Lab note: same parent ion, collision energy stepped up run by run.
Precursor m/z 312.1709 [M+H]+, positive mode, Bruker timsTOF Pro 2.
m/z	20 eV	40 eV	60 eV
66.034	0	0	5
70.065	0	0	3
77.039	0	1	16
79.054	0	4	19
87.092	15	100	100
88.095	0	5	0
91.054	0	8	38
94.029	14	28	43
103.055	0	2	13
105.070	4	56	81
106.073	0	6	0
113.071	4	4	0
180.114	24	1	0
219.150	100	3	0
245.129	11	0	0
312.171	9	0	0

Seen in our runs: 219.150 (C13H19N2O+) tops the low-energy scan, 87.092 (C4H11N2+) tops the high-energy scan.
FRAGMENTS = 245.129 C14H17N2O2+; 219.150 C13H19N2O+; 180.114 C9H14N3O+; 105.070 C8H9+; 103.055 C8H7+; 94.029 C5H4NO+; 91.054 C7H7+; 87.092 C4H11N2+
FORMULA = C18H21N3O2
SMILES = c1ccccc1CCC(=O)N1CCN(C(=O)c2ccc[nH]2)CC1
